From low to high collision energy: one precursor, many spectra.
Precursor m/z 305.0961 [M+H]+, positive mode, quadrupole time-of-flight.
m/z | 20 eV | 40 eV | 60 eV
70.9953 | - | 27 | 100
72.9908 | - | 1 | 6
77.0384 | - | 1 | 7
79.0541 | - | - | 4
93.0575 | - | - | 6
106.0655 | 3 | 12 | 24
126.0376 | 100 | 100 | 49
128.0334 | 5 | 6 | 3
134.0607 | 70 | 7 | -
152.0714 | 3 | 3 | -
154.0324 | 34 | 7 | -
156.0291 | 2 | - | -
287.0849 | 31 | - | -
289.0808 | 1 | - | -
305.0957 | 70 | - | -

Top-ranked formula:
C15H16N2O3S
Identify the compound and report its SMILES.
CCc1nc(CC(=O)Nc2ccc(C)c(C(=O)O)c2)cs1
